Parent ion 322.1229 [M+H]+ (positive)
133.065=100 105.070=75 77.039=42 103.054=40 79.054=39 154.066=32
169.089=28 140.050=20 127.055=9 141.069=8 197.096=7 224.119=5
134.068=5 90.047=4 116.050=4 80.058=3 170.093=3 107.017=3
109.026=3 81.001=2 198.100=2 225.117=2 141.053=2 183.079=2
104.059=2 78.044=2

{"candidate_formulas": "C15H19N3O3S (+2.8 ppm), C15H22ClF2NS (+8.3 ppm), C14H18F3NO4 (-9.9 ppm); 53 CHNOPSFCl formulas within 10 ppm", "formula": "C15H19N3O3S", "fragments": "133.065 C9H9O+; 105.070 C8H9+; 103.054 C8H7+; 79.054 C6H7+; 77.039 C6H5+", "groups": "amide, sulfone, benzene ring, pyrazole", "smiles": "CCc1ccc(C(=O)Nc2ccn(CCS(C)(=O)=O)n2)cc1", "name": "4-ethyl-N-[1-(2-methanesulfonylethyl)-1H-pyrazol-3-yl]benzamide", "instrument": "Bruker timsTOF Pro 2", "collision_energy": "60 eV", "ccs": "178.7"}
